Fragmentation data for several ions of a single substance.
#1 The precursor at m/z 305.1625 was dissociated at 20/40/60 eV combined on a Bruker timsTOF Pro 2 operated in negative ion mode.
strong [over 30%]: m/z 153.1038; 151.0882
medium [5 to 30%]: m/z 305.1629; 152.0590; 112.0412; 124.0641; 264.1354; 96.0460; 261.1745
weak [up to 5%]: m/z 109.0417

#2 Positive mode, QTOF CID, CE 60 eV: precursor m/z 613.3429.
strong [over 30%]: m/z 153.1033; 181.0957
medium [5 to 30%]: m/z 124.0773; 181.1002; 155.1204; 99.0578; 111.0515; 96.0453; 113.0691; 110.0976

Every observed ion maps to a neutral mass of 306.1698 from 305.1625 as [M-H]-; 306.1678 from 613.3429 as [2M+H]+.
Molecular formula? C15H22N4O3
What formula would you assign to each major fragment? from the [M-H]- precursor, 264.1354 C13H18N3O3-, 153.1038 C8H13N2O-, 152.0590 C7H8N2O2-, 151.0882 C8H11N2O-, 124.0641 C6H8N2O-
Structure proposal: CCc1onc(C)c1NC(=O)N1CCCC2C(=O)N(C)CC21
